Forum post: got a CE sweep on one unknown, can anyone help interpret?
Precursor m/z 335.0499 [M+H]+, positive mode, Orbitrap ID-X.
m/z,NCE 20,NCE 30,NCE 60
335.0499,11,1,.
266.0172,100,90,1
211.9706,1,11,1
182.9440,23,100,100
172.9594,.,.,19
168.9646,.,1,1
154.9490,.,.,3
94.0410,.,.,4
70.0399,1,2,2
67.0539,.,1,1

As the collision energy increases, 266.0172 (C12H13BrNO+) gives way to 182.9440 (C7H4BrO+) as the dominant ion.
formula	C14H15BrN4O
smiles	O=C(c1cccc(Br)c1)N1CCC(n2ccnn2)CC1
